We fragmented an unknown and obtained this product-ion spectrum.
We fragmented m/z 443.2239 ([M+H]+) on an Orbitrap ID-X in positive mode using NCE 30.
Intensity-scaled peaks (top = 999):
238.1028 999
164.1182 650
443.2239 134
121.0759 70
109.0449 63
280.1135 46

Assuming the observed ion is [M+H]+, M is 443.2239 - 1.0073 = 442.2166 Da.
For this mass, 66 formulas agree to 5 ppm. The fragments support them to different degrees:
C27H27FN4O -0.6 ppm, 100%
C18H30N6O7 -2.2 ppm, 97%
C14H26F4N10O2 -2.3 ppm, 100%
C14H32ClFN10OS +2.8 ppm, 98%
C20H24F2N10 +2.9 ppm, 98%
Candidates C27H27FN4O and C14H26F4N10O2 share identical fragment coverage; final call C27H27FN4O (-0.6 ppm, RDBE 16).
Explaining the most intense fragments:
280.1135 C18H15FNO+, loss of C9H13N3
238.1028 C16H13FN+, loss of C11H15N3O
164.1182 C9H14N3+, loss of C18H14FNO
121.0759 C7H9N2+, loss of C20H19FN2O
109.0449 C7H6F+, loss of C20H22N4O; fluorobenzyl
Annotation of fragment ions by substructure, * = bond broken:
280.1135 *C(=O)CCc1cn(Cc2ccccc2F)c2ccccc12
238.1028 *Cc1cn(Cc2ccccc2F)c2ccccc12
164.1182 *N1CCN(c2ccccn2)CC1
109.0449 *Cc1ccccc1F
Hit: 3-{1-[(2-FLUOROPHENYL)METHYL]-1H-INDOL-3-YL}-1-[4-(PYRIDIN-2-YL)PIPERAZIN-1-YL]PROPAN-1-ONE, C27H27FN4O, O=C(CCc1cn(Cc2ccccc2F)c2ccccc12)N1CCN(c2ccccn2)CC1
